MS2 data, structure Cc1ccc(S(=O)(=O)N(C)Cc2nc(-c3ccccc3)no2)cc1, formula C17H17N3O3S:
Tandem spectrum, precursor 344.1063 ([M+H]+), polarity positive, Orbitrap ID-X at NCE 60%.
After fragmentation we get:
65.038 ... 6
70.065 ... 4
88.075 ... 6
91.054 ... 66 C7H7+
109.064 ... 51
119.060 ... 100 C7H7N2+
131.060 ... 3 C8H7N2+
146.071 ... 4 C8H8N3+
155.016 ... 22 C7H7O2S+
160.086 ... 7 C9H10N3+
188.081 ... 8 C10H10N3O+
